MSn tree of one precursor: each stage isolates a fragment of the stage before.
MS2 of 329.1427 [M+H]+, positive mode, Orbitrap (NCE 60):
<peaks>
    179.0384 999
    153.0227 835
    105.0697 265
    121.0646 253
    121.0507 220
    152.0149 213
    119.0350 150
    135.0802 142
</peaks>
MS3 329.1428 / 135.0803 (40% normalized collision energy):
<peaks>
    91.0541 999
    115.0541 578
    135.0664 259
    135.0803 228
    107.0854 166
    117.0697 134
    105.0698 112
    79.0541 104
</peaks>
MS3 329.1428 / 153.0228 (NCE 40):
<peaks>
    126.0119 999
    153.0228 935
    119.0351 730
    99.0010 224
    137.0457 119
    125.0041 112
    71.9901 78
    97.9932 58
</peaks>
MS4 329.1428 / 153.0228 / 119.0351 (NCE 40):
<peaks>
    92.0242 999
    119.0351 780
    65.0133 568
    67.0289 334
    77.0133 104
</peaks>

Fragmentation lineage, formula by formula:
C17H21N4OS+, minus C8H10N4S gives C9H11O+
C17H21N4OS+, minus C12H16O gives C5H5N4S+, minus H2S gives C5H3N4+
formula: C17H20N4OS
smiles: Cc1ccc(C(C)C)c(OCCSc2ncnc3nc[nH]c23)c1
